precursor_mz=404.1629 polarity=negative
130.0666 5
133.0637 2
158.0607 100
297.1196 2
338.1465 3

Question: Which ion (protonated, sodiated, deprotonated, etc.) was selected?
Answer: [M+HCOO]-
Question: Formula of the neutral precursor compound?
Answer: C19H22FN3O3
Question: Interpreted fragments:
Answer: 158.0607 C10H8NO-, 130.0666 C9H8N-
Question: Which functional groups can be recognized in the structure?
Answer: amide, alcohol, benzene ring, aryl fluoride
Question: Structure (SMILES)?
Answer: Cc1noc(C2CC(O)C(CNC(=O)C3(c4ccccc4F)CC3)C2)n1
Question: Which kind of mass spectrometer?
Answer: Bruker timsTOF Pro 2
Question: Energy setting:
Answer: stepped 20/40/60 eV
Question: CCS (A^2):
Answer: 199.8
